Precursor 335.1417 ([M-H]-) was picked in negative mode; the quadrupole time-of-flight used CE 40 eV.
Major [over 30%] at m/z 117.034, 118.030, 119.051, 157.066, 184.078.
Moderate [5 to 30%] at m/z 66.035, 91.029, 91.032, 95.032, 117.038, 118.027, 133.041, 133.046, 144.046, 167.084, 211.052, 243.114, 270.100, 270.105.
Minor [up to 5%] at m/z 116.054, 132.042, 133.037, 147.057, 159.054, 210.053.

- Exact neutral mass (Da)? 336.1485
- Best-matching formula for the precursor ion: C17H20FN2O4-
- Can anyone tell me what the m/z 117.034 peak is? C8H5O-
- Assigned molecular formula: C17H21FN2O4
- double_bond_equivalents: 8
- Identify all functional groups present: amide; lactam; methoxy; benzene ring; aryl fluoride
- Molecular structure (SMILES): O=C(NC1(c2ccccc2F)COC1)C1CC(=O)N(CCOC)C1
